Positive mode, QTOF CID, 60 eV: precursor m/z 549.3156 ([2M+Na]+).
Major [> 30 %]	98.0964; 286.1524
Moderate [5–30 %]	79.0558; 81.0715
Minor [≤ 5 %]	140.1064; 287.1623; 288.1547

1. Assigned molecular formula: C14H21N3O2
2. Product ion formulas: 286.1524 C14H21N3NaO2+; 140.1064 C8H14NO+; 98.0964 C6H12N+; 81.0715 C6H9+; 79.0558 C6H7+
3. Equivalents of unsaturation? 6
4. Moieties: amide
5. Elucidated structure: CC(=O)NC1(c2noc(C3CC3C)n2)CCCCC1
